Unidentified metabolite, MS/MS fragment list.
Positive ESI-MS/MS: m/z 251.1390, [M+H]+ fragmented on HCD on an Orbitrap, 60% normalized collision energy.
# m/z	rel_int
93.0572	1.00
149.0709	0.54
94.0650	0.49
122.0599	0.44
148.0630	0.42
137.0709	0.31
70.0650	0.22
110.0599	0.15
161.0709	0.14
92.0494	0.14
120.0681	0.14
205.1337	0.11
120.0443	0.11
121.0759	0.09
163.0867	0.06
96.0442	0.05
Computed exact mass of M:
250.1317
Formula, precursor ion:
C13H19N2O3+
Top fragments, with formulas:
149.0709 C8H9N2O+, 148.0630 C8H8N2O+, 137.0709 C7H9N2O+, 122.0599 C7H8NO+, 110.0599 C6H8NO+, 94.0650 C6H8N+, 93.0572 C6H7N+, 70.0650 C4H8N+
What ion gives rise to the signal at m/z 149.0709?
C8H9N2O+
Neutral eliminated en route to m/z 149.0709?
C5H10O2
Top-ranked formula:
C13H18N2O3
IHD?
6
Please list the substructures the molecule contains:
carboxylic acid; amide; pyridine
Which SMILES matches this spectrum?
C(C)(C)CC(NC(=O)c1cncc(C)c1)C(=O)O
